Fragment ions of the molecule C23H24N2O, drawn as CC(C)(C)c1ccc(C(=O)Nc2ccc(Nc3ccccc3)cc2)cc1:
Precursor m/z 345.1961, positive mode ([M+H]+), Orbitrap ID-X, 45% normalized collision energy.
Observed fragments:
161.0962:100 <C11H13O+>
183.0919:27 <C12H11N2+>
345.1963:7 <C23H25N2O+>
268.1576:5 <C17H20N2O+>
57.0699:3 <C4H9+>
105.0335:2 <C7H5O+>
